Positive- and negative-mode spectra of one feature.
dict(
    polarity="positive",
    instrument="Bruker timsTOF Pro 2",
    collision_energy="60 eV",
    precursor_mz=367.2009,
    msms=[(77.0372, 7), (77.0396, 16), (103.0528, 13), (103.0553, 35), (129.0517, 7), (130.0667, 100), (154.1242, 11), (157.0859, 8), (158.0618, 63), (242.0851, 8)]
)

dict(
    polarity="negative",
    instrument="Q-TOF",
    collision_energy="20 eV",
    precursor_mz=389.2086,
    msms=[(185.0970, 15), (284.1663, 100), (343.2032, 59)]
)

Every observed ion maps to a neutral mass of 344.2117 from 367.2009 as [M+Na]+; 344.2104 from 389.2086 as [M+HCOO]-.
{"formula": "C20H28N2O3", "fragments": "from the [M+Na]+ precursor, 158.0618 C10H8NO+, 154.1242 C9H16NO+, 130.0667 C9H8N+, 103.0553 C8H7+, 77.0396 C6H5+", "smiles": "Cc1ccccc1C1(C(=O)N2CCCC(O)(CC(N)=O)C2)CCCC1", "name": "2-{3-hydroxy-1-[1-(2-methylphenyl)cyclopentanecarbonyl]piperidin-3-yl}acetamide"}
